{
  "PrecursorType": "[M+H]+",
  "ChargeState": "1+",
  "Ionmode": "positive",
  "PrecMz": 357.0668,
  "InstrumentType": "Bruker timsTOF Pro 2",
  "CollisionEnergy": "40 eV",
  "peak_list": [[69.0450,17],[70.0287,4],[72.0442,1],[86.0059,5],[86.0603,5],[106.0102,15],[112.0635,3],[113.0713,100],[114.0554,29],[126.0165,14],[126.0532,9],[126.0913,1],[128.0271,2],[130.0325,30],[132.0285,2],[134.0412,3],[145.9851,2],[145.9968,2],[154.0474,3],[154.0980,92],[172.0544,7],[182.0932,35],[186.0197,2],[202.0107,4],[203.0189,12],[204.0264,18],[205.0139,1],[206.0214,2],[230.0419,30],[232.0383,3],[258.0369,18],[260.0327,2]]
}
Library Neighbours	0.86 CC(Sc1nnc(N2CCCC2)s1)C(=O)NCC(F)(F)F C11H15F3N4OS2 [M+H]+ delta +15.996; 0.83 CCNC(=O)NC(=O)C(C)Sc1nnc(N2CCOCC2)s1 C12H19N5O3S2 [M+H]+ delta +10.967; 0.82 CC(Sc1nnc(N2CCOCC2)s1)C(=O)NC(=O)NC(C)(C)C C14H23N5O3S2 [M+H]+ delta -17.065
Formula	C11H15F3N4O2S2
Fragments	258.0369 C9H12N3O2S2+; 230.0419 C8H12N3OS2+; 172.0544 C6H10N3OS+; 126.0532 C4H7F3N+; 126.0165 C3H3F3NO+; 106.0102 C3H2F2NO+; 86.0603 C4H8NO+; 86.0059 C3H4NS+
Smiles	CC(Sc1nnc(N2CCOCC2)s1)C(=O)NCC(F)(F)F
